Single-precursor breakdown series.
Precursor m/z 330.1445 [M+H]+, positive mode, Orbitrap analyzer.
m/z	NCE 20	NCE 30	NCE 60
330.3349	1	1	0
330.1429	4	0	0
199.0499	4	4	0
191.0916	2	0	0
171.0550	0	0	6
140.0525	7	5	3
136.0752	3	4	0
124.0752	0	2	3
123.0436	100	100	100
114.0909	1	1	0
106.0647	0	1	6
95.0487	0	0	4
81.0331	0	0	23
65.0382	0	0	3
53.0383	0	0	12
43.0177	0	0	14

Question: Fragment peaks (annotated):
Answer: 123.0436 C7H7O2+, 81.0331 C5H5O+, 53.0383 C4H5+
Question: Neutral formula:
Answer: C17H19N3O4
Question: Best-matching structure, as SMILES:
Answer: Cc1cc(C(=O)N2CCN(C(=O)c3ncccc3O)CC2)c(C)o1
Question: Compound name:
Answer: 2-[4-(2,5-dimethylfuran-3-carbonyl)piperazine-1-carbonyl]pyridin-3-ol
